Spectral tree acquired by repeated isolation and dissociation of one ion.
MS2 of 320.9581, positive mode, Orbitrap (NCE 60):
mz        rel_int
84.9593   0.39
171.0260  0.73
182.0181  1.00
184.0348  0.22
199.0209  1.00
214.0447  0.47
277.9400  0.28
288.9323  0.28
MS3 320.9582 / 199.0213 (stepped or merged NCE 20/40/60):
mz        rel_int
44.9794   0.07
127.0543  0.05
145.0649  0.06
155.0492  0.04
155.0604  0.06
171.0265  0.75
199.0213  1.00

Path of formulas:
C14H10BrO2S+, minus C2H3BrO gives C12H7OS+
ADDUCT	[M+H]+
FORMULA	C14H9BrO2S
SMILES	COc1cc2ccccc2c(=O)c2cc(Br)sc12
